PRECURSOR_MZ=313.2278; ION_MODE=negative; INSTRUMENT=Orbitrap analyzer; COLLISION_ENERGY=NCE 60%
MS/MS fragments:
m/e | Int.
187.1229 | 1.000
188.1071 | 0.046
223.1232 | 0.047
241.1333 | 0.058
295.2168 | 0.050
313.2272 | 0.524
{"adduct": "[M-H]-", "candidate_formulas": "C10H28F2N8O (-1.1 ppm), C15H30F4N2 (+1.8 ppm), C20H30N2O (-2.3 ppm), C13H27FN8 (+2.6 ppm)", "formula": "C20H30N2O", "precursor_ion": "C20H29N2O-", "fragments": "295.2168 C20H27N2-; 241.1333 C15H17N2O-; 223.1232 C15H15N2-; 187.1229 C12H15N2-", "rdbe": "7", "class": "Organonitrogen compounds / N-arylamides", "smiles": "CCCC(CCC)C(=O)Nc1c2c(nc3c1CCC3)CCCC2", "name": "N-{1H,2H,3H,5H,6H,7H,8H-CYCLOPENTA[B]QUINOLIN-9-YL}-2-PROPYLPENTANAMIDE"}
